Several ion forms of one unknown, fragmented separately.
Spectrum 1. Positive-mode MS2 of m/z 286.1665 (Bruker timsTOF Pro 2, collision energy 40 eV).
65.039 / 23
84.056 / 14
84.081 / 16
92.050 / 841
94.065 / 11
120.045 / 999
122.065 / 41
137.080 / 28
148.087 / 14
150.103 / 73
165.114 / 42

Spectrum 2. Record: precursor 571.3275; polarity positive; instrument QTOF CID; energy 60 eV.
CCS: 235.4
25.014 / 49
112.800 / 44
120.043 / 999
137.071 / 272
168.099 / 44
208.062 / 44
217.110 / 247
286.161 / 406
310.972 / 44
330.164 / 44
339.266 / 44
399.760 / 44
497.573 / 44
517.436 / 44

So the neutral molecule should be 285.1592 from 286.1665 as [M+H]+; 285.1601 from 571.3275 as [2M+H]+.
Formula	C15H19N5O
Fragments	from the [M+H]+ precursor, 165.114 C8H13N4+; 150.103 C8H12N3+; 120.045 C7H6NO+; 92.050 C6H6N+
Smiles	Cc1ccc(C(=O)N2CCCCC2c2n[nH]c(C)n2)cn1
